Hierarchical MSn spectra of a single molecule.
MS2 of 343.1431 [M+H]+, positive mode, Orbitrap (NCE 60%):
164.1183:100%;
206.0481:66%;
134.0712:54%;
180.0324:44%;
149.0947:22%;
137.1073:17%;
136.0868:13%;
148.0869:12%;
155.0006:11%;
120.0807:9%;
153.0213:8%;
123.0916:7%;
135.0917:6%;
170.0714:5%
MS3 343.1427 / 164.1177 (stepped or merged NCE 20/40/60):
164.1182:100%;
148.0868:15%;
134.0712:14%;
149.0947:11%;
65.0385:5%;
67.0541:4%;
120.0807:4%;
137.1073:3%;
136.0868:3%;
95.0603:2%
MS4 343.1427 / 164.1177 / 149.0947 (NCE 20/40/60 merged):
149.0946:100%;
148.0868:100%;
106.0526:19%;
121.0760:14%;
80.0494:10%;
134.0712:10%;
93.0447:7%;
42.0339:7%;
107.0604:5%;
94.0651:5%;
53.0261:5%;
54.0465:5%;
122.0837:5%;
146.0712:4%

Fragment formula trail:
C17H20ClN6+, minus C8H6ClN3 gives C9H14N3+, minus CH3 gives C8H11N3+
Question: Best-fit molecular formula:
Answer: C17H19ClN6
Question: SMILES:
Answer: CCc1c(C)ncnc1N1CCN(c2ncc(C#N)cc2Cl)CC1
